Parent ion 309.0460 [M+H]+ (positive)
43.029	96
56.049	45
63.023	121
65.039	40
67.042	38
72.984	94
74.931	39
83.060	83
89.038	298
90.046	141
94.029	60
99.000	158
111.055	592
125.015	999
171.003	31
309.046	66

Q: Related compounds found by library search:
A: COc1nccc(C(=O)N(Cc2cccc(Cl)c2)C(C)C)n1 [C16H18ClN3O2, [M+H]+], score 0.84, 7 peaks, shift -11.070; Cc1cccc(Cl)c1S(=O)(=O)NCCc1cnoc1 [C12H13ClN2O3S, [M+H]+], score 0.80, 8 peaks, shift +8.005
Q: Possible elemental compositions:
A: C14H13ClN2O2S (+0.3 ppm), C10H3F3N8O (+1.7 ppm), C17H6F2N2O2 (-3.3 ppm), C9H8ClF3N6O (-4.2 ppm), C10H11F2N2O5P (+4.4 ppm); 43 CHNOPSFCl formulas within 5 ppm
Q: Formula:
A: C14H13ClN2O2S
Q: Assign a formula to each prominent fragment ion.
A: 125.015 C7H6Cl+; 111.055 C5H7N2O+; 90.046 C7H6+; 89.038 C7H5+; 43.029 CH3N2+
Q: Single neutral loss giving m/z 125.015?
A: C7H8N2O2S
Q: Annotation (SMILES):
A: O=C(CSCc1ccccc1Cl)NN=Cc1ccco1
Q: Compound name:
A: 2-[(2-chlorobenzyl)sulfanyl]-N'-(2-furylmethylene)acetohydrazide
Q: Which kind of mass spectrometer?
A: Orbitrap ID-X, MSn scans merged into one pseudo-MS2
Q: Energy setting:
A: merged NCE 20/30/40/60
